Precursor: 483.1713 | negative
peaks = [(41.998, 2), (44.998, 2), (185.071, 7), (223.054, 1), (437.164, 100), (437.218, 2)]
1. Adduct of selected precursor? [M+HCOO]-
2. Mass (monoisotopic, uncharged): 438.1726
3. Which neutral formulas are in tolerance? C23H26N4O3S (+1.2 ppm), C20H24F6N2O2 (-2.5 ppm), C16H30ClF3N2O6 (-3.1 ppm), C18H34Cl2F2O5 (-4.7 ppm); 105 CHNOPSFCl formulas within 5 ppm
4. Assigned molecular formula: C23H26N4O3S
5. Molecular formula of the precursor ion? C24H27N4O5S-
6. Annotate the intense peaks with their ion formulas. 437.164 C23H25N4O3S-
7. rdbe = 13
8. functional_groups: amide; sulfonamide; benzene ring; indole
9. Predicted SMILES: CCn1c(C(=O)NCCc2c[nH]c3ccccc23)cc2cc(S(=O)(=O)N(C)C)ccc21
10. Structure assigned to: 5-(DIMETHYLSULFAMOYL)-1-ETHYL-N-[2-(1H-INDOL-3-YL)ETHYL]-1H-INDOLE-2-CARBOXAMIDE
11. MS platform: Orbitrap ID-X
12. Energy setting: 20% (normalized)
